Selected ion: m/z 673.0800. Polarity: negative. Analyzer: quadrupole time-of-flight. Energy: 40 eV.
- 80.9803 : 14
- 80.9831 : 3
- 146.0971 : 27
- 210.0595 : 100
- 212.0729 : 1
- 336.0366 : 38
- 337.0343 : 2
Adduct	[2M-H]-
Neutral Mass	337.0442
Formula	C15H15NO4S2
Fragments	336.0366 C15H14NO4S2-, 210.0595 C10H12NO2S-, 146.0971 C10H12N-, 80.9803 C4HS-
Rdbe	9
Smiles	O=S(=O)(c1cc(C(=O)O)cs1)N1CCC(C)c2ccccc21
